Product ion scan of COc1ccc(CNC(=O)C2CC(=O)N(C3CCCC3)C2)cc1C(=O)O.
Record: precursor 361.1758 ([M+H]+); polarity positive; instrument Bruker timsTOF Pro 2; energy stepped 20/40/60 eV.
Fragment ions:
Strong (> 30 %): m/z 149.0607, 343.1668
Medium (5–30 %): m/z 96.0811, 133.0291, 165.0556, 275.1030
Weak (≤ 5 %): m/z 77.0390, 91.0547, 105.0344, 325.1552, 361.1758
